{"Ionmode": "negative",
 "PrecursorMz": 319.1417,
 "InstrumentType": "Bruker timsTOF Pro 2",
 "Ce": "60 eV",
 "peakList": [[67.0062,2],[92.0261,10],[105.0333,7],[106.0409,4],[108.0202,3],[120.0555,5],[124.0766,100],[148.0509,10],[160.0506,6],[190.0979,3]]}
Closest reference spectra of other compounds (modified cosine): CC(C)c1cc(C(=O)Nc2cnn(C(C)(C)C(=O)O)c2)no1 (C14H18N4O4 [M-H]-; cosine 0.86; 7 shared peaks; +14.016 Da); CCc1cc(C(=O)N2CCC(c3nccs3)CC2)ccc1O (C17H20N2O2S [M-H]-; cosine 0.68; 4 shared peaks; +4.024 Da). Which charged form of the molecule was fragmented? [M-H]-. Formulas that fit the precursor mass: C15H20N4O4 (+1.6 ppm), C10H21ClN8O2 (+4.3 ppm), C17H27Cl2F (+5.0 ppm), C15H21ClN6 (-8.3 ppm), C10H18F2N8O2 (-9.7 ppm); 30 CHNOPSFCl formulas within 10 ppm. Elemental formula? C15H20N4O4. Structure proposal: CC(C)(C)c1cc(C(=O)Nc2cnn(C(C)(C)C(=O)O)c2)no1.
